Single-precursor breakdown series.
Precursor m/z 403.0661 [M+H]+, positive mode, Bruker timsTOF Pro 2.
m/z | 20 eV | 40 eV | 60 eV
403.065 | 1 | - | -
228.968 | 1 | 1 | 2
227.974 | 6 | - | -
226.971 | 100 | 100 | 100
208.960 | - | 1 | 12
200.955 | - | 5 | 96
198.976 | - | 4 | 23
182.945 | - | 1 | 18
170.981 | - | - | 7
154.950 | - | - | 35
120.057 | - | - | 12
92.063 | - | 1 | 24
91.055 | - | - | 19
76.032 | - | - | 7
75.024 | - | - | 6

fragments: 226.971 C9H8BrO2+, 208.960 C9H6BrO+, 200.955 C7H6BrO2+, 198.976 C8H8BrO+, 182.945 C7H4BrO+, 154.950 C6H4Br+, 120.057 C8H8O+, 92.063 C7H8+
formula: C19H19BrN2O3
name: 5-[(7-bromo-2,3-dihydro-1,4-benzodioxin-6-yl)methyl]-1-methyl-2,3,4,5-tetrahydro-1H-1,5-benzodiazepin-2-one
smiles: CN1C(=O)CCN(Cc2cc3c(cc2Br)OCCO3)c2ccccc21
